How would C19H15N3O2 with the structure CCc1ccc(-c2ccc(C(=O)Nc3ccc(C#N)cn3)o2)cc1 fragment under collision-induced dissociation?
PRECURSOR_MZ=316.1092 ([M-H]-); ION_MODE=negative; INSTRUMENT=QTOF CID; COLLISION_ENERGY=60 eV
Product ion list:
(65.9986, 5);(76.0193, 6) <C5H2N->;(89.0150, 36) <C5HN2->;(91.0305, 42) <C5H3N2->;(116.0244, 38) <C6H2N3->;(118.0406, 100) <C6H4N3->;(129.0700, 7) <C10H9->;(144.0205, 52) <C7H2N3O->
CCS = 185.7
